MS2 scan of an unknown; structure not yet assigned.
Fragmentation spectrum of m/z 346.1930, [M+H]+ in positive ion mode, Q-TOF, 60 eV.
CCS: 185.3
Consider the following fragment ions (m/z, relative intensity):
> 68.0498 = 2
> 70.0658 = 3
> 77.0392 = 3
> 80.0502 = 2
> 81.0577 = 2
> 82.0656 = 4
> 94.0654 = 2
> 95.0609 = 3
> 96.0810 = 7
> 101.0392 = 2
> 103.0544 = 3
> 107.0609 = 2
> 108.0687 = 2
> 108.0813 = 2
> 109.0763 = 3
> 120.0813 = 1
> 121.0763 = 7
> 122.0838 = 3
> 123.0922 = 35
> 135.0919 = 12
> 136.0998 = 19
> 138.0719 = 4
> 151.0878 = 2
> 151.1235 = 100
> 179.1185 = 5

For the [M+H]+ case the neutral comes to 346.1930 - 1.0073 = 345.1857 Da.
Accurate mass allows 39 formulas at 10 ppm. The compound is C19H24FN3O2 (+1.4 ppm, 9 rings plus double bonds).
Key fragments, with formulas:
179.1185 C10H15N2O+, loss of C9H10FNO
151.1235 C9H15N2+, loss of C10H10FNO2
138.0719 C8H9FN+, loss of C11H16N2O2
136.0998 C8H12N2+, loss of C11H13FNO2
135.0919 C8H11N2+, loss of C11H14FNO2
123.0922 C7H11N2+, loss of C12H14FNO2
121.0763 C7H9N2+, loss of C12H16FNO2
109.0763 C6H9N2+, loss of C13H16FNO2
70.0658 C4H8N+, loss of C15H17FN2O2
Interpreted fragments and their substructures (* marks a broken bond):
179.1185 *C(=O)Cc1c(CC)nn(C)c1CC
151.1235 *Cc1c(CC)nn(C)c1CC
136.0998 *c1c(CC)nn(C)c1CC
135.0919 *c1c(CC)nn(C)c1CC
The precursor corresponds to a C19H24FN3O2 species with structure CCc1nn(C)c(CC)c1CC(=O)NC1(c2ccccc2F)COC1.
